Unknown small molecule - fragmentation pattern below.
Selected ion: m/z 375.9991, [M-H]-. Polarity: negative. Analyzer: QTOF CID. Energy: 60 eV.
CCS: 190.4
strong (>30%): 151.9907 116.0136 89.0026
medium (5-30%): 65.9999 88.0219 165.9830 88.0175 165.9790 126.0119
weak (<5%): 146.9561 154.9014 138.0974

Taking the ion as [M-H]-, the neutral mass is 375.9991 + 1.0073 = 377.0064 Da.
The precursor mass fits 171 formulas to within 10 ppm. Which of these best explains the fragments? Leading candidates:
C11H9F2N5O4S2 -0.1 ppm, 99%
C12H9ClFN3O8 +0.4 ppm, 99%
C16H12ClN3O2S2 +1.1 ppm, 99%
Fragment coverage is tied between C16H12ClN3O2S2 and C11H9F2N5O4S2; the assignment is C16H12ClN3O2S2 (+1.1 ppm, RDBE 12).
Breaking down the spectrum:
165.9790 C7H4NS2-, loss of C9H7ClN2O2
151.9907 C7H3ClNO-, loss of C9H8N2OS2
126.0119 C6H5ClN-, loss of C10H6N2O2S2
116.0136 C7H2NO-, loss of C9H9ClN2OS2
88.0175 C6H2N-, loss of C10H9ClN2O2S2
Proposed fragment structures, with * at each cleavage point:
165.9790 *c1cnc(-c2ccsc2)s1
126.0119 *Nc1ccc(*)cc1Cl
All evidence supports C16H12ClN3O2S2 with the connectivity CNC(=O)c1ccc(NC(=O)c2cnc(-c3ccsc3)s2)c(Cl)c1.
